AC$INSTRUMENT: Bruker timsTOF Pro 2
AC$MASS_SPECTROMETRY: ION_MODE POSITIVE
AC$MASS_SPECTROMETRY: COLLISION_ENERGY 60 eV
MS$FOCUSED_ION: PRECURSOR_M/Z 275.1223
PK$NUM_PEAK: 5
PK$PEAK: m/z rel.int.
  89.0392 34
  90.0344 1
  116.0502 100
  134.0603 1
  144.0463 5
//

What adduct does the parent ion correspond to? [M+H]+. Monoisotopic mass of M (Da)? 274.1140. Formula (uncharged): C15H18N2OS. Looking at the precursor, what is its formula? C15H19N2OS+. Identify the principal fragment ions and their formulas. 144.0463 C6H10NOS+, 116.0502 C8H6N+. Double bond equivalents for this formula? 8. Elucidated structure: C(=O)(c1cccc2cc[nH]c12)N1CCSC(C)C1C.
